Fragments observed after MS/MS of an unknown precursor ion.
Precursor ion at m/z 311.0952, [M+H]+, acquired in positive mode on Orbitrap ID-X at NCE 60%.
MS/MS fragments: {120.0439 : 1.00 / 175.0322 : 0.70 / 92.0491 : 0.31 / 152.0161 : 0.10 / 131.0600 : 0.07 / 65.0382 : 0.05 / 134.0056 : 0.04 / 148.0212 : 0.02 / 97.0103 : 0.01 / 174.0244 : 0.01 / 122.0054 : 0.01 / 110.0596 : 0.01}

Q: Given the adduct [M+H]+, what is the neutral mass? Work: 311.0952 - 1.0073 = 310.0879 Da.
Formula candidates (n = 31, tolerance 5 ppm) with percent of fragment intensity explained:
C16H14N4OS -2.9 ppm, 100%
C10H13F3N4O4 -3.1 ppm, 92%
C8H16ClFN8S -3.9 ppm, 94%
Looks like C16H14N4OS is the answer: fragments fit, -2.9 ppm, RDBE 12.
Candidate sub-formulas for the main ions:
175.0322 C9H7N2S+, loss of C7H8N2O
131.0600 C8H7N2+, loss of C8H8N2OS
120.0439 C7H6NO+, loss of C9H9N3S
92.0491 C6H6N+, loss of C10H9N3OS
Candidate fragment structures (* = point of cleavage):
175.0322 *Cc1nccnc1-c1ccsc1
120.0439 *C(=O)Cc1cccnc1
92.0491 *Cc1cccnc1
Solution: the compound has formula C16H14N4OS and SMILES O=C(Cc1cccnc1)NCc1nccnc1-c1ccsc1.
